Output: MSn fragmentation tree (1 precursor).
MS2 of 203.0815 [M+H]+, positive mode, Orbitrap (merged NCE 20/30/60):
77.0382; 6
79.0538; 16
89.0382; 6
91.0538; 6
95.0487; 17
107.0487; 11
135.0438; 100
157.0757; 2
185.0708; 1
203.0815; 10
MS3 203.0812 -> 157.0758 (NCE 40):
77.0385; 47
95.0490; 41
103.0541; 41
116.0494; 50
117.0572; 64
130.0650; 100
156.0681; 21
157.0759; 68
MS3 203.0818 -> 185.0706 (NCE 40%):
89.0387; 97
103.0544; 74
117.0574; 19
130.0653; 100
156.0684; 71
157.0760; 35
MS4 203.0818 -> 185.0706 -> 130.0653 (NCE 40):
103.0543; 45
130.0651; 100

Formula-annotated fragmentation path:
C11H11N2O2+ -(CH2O2)-> C10H9N2+
C11H11N2O2+ -(H2O)-> C11H9N2O+ -(C2HNO)-> C9H8N+
{"formula": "C11H10N2O2", "smiles": "O=C(O)c1cccc(Cn2cccn2)c1"}
